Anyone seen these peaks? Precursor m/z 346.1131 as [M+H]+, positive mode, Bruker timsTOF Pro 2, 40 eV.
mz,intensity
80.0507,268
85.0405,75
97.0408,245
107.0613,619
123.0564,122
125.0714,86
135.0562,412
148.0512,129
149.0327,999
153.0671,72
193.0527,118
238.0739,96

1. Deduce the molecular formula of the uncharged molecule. C13H14F3N5O3
2. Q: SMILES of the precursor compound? O=C(Cn1ccc(C(F)(F)F)n1)NC1COCC1Oc1cn[nH]c1
